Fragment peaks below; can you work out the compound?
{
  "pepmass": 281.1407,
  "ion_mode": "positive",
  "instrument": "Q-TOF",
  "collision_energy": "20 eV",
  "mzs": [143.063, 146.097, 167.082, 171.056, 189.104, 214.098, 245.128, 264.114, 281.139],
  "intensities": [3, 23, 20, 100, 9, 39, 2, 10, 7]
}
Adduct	[M+H]+
Formula	C16H16N4O
Groups	amide; benzene ring; pyrazole
Smiles	O=C(NCCn1cccc1)c1cccc(-n2cccn2)c1
Name	3-(1H-pyrazol-1-yl)-N-[2-(1H-pyrrol-1-yl)ethyl]benzamide
